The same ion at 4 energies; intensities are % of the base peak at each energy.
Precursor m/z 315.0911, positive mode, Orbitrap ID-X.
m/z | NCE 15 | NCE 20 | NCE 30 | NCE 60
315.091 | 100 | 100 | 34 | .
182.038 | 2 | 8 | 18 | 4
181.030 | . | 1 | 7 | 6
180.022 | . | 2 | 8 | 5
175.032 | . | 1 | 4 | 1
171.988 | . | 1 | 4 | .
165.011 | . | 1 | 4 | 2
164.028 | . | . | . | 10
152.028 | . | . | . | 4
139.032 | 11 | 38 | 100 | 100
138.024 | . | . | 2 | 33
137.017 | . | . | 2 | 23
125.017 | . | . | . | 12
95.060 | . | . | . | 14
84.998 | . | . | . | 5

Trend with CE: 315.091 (C15H15N4O2S+) dominant early, 139.032 (C6H7N2S+) dominant late.
ADDUCT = [M+H]+
FRAGMENTS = 182.038 C7H8N3OS+; 139.032 C6H7N2S+; 138.024 C6H6N2S+; 137.017 C6H5N2S+; 125.017 C5H5N2S+
FORMULA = C15H14N4O2S
SMILES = COc1cccc(C=NNC(=O)c2c(C)nc3sccn23)c1
